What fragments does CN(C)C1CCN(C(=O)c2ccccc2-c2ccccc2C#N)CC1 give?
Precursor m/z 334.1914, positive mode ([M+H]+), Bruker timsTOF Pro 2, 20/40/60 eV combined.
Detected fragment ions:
• 151.0552	0.361
• 177.0579	0.113
• 178.0658	0.574
• 206.0609	1.000
• 289.1339	0.077
• 334.1925	0.614
Ion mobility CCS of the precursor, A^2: 176.5
